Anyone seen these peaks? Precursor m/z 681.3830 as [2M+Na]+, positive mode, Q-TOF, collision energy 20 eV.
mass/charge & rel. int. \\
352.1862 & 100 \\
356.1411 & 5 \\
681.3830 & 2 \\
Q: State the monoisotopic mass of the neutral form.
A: 329.1964
Q: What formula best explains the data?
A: C16H23N7O
Q: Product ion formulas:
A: 352.1862 C16H23N7NaO+
